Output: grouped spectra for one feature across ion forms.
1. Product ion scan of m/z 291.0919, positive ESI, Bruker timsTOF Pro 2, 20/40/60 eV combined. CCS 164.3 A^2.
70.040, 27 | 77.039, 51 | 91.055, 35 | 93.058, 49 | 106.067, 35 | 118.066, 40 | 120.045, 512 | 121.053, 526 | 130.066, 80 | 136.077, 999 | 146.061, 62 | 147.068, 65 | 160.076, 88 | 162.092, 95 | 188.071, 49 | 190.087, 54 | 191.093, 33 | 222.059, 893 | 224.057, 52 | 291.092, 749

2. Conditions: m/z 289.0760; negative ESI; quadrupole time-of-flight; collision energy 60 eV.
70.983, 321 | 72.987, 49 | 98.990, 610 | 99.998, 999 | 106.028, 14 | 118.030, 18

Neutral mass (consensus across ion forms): 290.0846 from 291.0919 as [M+H]+; 290.0833 from 289.0760 as [M-H]-
{"formula": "C13H14N4O2S", "fragments": "from the [M+H]+ precursor, 222.059 C11H12NO2S+; 162.092 C10H12NO+; 160.076 C10H10NO+; 136.077 C8H10NO+; 120.045 C7H6NO+", "smiles": "COc1ccccc1N1CCC(Sc2nnc[nH]2)C1=O", "name": "1-(2-methoxyphenyl)-3-(4H-1,2,4-triazol-3-ylsulfanyl)pyrrolidin-2-one"}
